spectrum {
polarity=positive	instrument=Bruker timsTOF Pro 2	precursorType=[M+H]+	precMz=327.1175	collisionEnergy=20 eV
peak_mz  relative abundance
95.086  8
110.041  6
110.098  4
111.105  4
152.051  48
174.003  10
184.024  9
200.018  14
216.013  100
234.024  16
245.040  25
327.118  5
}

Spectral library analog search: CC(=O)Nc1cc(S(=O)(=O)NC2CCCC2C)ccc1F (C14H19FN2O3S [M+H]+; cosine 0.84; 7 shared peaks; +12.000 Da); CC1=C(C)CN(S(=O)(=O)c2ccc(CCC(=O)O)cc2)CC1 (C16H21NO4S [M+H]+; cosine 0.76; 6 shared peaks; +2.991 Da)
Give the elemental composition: C15H19FN2O3S
MS2 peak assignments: 245.040 C9H10FN2O3S+, 216.013 C8H7FNO3S+, 152.051 C8H7FNO+
Molecular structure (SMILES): c1c(S(=O)(=O)NC2CC2C2CCC2)ccc(F)c1NC(C)=O
